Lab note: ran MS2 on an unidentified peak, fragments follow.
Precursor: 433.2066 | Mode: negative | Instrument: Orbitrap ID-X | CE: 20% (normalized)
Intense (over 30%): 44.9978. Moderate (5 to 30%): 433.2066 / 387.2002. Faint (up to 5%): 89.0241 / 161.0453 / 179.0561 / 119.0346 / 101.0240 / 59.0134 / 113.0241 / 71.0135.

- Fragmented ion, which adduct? [M+HCOO]-
- Based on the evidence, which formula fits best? C19H32O8
- Propose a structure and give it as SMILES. C(O)C1OC(OC2CC(C)C(O)(C=CC(C)=O)C(C)(C)C2)C(O)C(O)C1O
- Name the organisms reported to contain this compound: Breynia fruticosa, Boscia salicifolia
